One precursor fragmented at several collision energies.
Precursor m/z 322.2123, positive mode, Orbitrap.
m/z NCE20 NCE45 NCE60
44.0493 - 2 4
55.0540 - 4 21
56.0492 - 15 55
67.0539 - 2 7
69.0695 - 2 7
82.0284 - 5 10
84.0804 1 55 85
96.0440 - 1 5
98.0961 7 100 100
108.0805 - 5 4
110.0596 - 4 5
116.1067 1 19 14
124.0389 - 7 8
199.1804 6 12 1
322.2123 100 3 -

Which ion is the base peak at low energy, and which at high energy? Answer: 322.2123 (C17H28N3O3+) and 98.0961 (C6H12N+), respectively.
Question: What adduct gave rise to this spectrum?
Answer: [M+H]+
Question: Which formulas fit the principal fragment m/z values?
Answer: 199.1804 C11H23N2O+, 116.1067 C6H14NO+, 98.0961 C6H12N+, 84.0804 C5H10N+, 56.0492 C3H6N+, 55.0540 C4H7+
Question: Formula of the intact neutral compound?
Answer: C17H27N3O3
Question: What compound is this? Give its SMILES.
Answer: Cc1cc(CC(=O)N2CCC(OCCN3CCCC3)CC2)on1
